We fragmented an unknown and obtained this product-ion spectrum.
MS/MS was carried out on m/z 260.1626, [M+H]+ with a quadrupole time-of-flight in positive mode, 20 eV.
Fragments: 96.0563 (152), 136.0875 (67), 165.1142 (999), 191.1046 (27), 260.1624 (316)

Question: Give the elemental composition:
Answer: C12H17N7
Question: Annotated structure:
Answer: Cn1ncc(CN2CCCC2c2ccc(N)nn2)n1
Question: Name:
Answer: 6-{1-[(2-methyl-2H-1,2,3-triazol-4-yl)methyl]pyrrolidin-2-yl}pyridazin-3-amine
